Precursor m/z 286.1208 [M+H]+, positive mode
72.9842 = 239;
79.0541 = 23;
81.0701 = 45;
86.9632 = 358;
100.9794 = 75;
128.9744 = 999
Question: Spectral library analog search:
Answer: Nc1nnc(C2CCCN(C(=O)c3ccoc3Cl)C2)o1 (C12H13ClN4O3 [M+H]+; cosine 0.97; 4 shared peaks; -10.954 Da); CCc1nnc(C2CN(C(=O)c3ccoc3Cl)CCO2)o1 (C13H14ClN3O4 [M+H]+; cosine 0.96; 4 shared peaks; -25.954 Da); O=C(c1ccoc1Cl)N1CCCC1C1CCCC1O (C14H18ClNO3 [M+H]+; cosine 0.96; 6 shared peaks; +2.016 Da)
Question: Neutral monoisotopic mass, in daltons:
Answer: 285.1132
Question: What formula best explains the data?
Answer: C14H20ClNO3
Question: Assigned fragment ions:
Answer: 128.9744 C5H2ClO2+, 100.9794 C4H2ClO+, 72.9842 C3H2Cl+
Question: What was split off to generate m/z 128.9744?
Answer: C9H19NO
Question: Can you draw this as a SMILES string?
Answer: C(O)C1(CC(C)C)CCCN1C(=O)c1ccoc1Cl
Question: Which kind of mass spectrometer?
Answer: Bruker timsTOF Pro 2
Question: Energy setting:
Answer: 60 eV
Question: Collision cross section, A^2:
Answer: 161.3
